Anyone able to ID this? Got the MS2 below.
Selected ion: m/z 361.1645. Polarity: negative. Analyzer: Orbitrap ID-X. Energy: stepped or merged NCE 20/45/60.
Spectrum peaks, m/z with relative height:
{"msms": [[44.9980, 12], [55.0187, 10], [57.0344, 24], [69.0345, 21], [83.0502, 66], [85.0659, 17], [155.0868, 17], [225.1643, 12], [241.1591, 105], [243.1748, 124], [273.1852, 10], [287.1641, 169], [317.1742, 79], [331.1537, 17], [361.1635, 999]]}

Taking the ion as [M-H]-, the neutral mass is 361.1645 + 1.0073 = 362.1718 Da.
5 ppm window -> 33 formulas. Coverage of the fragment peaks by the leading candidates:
C12H29F2N4O2PS +0.2 ppm, 100%
C13H23FN6O5 +1.1 ppm, 99%
C20H26O6 -3.2 ppm, 100%
Result: C20H26O6 (-3.2 ppm, RDBE 8). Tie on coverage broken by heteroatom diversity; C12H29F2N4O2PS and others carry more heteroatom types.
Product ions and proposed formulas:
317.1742 C19H25O4-, loss of carbon dioxide (CO2)
287.1641 C18H23O3-, loss of C2H2O3
243.1748 C17H23O-, loss of C3H2O5
241.1591 C17H21O-, loss of C3H4O5
83.0502 C5H7O-, loss of C15H18O5
Substructure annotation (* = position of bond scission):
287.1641 *C=C(*)CCC1(C)C(C)CCC23COC(=O)C2=CC(O)CC31
Molecule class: Prenol lipids / Terpene lactones
All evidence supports C20H26O6 with the connectivity CC1(CCC2=CC(=O)OC2O)C(C)CCC23COC(=O)C2=CC(O)CC31.
Positional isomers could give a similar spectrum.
